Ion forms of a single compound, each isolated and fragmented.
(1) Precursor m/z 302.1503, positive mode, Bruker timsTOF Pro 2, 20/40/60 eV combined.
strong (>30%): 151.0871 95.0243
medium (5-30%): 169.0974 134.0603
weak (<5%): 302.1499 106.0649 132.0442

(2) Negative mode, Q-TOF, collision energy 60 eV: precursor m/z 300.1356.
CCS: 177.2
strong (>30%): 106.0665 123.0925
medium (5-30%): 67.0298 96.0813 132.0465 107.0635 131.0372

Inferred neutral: 301.1430 from 302.1503 as [M+H]+, 301.1429 from 300.1356 as [M-H]-
formula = C16H19N3O3
fragments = from the [M+H]+ precursor, 151.0871 C8H11N2O+, 134.0603 C8H8NO+, 95.0243 C4H3N2O+
smiles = CC(C)Cn1cc(C(=O)Nc2ccccc2CC(=O)O)cn1
